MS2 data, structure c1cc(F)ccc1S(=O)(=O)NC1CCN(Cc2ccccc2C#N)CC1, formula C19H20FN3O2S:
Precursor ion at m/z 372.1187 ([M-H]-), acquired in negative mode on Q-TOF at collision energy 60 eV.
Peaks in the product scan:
 Product m/z        Abund
     63.9632           13
     95.0310          100
    102.0353            7
    109.0327            3
    110.0413           29
    110.0458            5
    134.0390            3
    158.9927           72
    174.0029           52
    200.0189           76
    201.0181            2
